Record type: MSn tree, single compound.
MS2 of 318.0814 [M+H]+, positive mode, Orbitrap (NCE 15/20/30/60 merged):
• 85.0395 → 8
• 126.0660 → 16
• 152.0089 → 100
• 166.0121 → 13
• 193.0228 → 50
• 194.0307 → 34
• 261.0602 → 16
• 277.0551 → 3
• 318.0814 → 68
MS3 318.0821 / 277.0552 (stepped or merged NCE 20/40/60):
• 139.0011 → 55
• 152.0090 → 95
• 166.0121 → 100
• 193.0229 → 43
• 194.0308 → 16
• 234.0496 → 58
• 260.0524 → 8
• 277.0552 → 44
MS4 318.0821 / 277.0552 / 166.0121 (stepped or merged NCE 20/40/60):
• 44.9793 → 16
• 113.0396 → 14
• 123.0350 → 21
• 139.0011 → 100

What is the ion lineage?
C14H13FN5OS+, minus C2H3N gives C12H10FN4OS+
FORMULA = C14H12FN5OS
SMILES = CC(=NNc1nc(-c2ccc(F)cc2)cs1)c1nonc1C
NAME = N-[4-(4-Fluoro-phenyl)-3H-thiazol-2-ylidene]-N'-[1-(4-methyl-furazan-3-yl)-ethylidene]-hydrazine
